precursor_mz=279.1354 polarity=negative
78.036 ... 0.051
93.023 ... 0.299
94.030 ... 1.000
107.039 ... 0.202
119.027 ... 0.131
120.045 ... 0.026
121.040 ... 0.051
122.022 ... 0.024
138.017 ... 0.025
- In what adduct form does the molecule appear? [M-H]-
- Candidate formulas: C14H20N2O4 (+1.3 ppm), C7H17F5N6 (-2.9 ppm), C15H16N6 (-3.5 ppm), C14H20F4O (-8.4 ppm); 18 CHNOPSFCl formulas within 10 ppm
- Deduce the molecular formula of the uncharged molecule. C14H20N2O4
- Fragment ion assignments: 119.027 C6H3N2O-; 107.039 C6H5NO-; 94.030 C5H4NO-; 93.023 C5H3NO-; 78.036 C5H4N-
- Translate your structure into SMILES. CC(C)OCC1CN(C(=O)c2cc[nH]c(=O)c2)CCO1
- Which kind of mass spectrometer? Bruker timsTOF Pro 2
- Which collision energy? 60 eV
- Collision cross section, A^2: 168.2
